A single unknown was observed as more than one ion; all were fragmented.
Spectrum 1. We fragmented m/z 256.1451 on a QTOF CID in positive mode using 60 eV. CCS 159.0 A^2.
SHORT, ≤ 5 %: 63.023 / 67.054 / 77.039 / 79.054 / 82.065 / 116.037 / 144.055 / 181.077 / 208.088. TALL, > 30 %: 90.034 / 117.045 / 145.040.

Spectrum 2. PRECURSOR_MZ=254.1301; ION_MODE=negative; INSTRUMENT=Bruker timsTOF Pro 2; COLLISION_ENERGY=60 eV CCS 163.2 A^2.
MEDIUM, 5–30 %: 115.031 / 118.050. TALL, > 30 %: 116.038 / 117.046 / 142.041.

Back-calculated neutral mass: 255.1378 from 256.1451 as [M+H]+; 255.1374 from 254.1301 as [M-H]-.
Elemental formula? C15H17N3O. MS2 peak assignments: from the [M+H]+ precursor, 145.040 C8H5N2O+; 144.055 C8H6N3+; 117.045 C7H5N2+; 90.034 C6H4N+; 63.023 C5H3+. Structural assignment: O=C(NCC1(C2CC2)CC1)c1c[nH]c2cccnc12.
